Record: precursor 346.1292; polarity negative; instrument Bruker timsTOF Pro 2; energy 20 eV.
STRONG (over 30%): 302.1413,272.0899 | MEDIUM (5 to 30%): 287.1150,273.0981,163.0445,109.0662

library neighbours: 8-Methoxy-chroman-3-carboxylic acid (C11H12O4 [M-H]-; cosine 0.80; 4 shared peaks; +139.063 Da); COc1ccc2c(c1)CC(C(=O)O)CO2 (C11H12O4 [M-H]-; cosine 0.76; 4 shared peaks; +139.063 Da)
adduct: [M-H]-
neutral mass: 347.1369
formula: C18H21NO6
fragments: 302.1413 C17H20NO4-, 287.1150 C16H17NO4-, 109.0662 C7H9O-
neutral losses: CO2 (carbon dioxide) to 302.1413
smiles: CCc1cc(C)c(C(=O)NC(C(=O)O)c2ccc(OC)cc2OC)o1
